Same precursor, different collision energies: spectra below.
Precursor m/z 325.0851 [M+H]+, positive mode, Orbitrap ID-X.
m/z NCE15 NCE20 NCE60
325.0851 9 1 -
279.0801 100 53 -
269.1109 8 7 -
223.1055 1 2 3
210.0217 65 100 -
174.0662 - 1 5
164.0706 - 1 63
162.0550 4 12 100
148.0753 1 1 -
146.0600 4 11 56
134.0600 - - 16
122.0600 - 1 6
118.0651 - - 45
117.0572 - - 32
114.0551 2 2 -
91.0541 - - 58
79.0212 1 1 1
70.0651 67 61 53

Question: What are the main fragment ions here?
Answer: 279.0801 C13H15N2O3S+; 210.0217 C9H8NO3S+; 146.0600 C9H8NO+; 134.0600 C8H8NO+; 118.0651 C8H8N+; 117.0572 C8H7N+; 91.0541 C7H7+; 70.0651 C4H8N+
Question: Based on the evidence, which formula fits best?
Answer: C14H16N2O5S
Question: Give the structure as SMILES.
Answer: CN1C(=O)Cc2cc(S(=O)(=O)N3CCCC3C(=O)O)ccc21
